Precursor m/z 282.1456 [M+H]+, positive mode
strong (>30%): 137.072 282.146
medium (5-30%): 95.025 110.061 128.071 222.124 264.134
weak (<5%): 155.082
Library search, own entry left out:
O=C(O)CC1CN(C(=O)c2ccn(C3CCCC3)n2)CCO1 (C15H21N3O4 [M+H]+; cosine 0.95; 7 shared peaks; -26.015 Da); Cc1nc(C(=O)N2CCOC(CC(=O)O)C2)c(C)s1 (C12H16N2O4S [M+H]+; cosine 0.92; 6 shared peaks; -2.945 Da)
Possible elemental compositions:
C10H20FN3O5 (-1.3 ppm), C13H19N3O4 (+2.7 ppm), C11H24FN3S2 (-4.4 ppm), C13H19F4NO (-6.9 ppm); 17 CHNOPSFCl formulas within 10 ppm
Molecular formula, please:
C13H19N3O4
Losses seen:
C2H4O2 (acetic acid) to 222.124
What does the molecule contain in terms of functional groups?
carboxylic acid; amide; morpholine; pyrazole
Resolved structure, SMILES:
CC(C)n1ccc(C(=O)N2CCOC(CC(=O)O)C2)n1
Instrument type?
Bruker timsTOF Pro 2
Energy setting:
20 eV
CCS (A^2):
163.0
